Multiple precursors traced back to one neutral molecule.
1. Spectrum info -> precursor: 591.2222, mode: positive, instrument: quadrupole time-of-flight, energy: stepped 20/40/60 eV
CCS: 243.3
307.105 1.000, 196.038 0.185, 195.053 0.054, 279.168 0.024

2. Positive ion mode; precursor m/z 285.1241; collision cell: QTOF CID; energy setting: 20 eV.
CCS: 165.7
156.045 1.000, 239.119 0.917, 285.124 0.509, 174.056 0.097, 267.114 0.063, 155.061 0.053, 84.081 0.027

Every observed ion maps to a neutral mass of 284.1165 from 591.2222 as [2M+Na]+; 284.1168 from 285.1241 as [M+H]+.
1. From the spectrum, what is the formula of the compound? C16H16N2O3
2. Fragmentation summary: from the [2M+Na]+ precursor, 307.105 C16H16N2NaO3+; 195.053 C10H8N2NaO+
3. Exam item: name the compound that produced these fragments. 1-(quinoline-8-amido)cyclopentane-1-carboxylic acid
4. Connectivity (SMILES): O=C(NC1(C(=O)O)CCCC1)c1cccc2cccnc12
